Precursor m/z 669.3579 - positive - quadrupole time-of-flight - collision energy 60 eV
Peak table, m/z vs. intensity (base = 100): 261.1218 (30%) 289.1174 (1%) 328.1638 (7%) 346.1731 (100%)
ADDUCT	[2M+Na]+
FORMULA	C16H25N3O4
FRAGMENTS	346.1731 C16H25N3NaO4+; 328.1638 C16H23N3NaO3+; 261.1218 C12H18N2NaO3+
GROUPS	amide, alcohol
SMILES	CCCCC(NC(=O)c1nc(C)oc1C)C(O)C(=O)NC1CC1
NAME	N-cyclopropyl-3-[(2,5-dimethyl-1,3-oxazol-4-yl)formamido]-2-hydroxyheptanamide
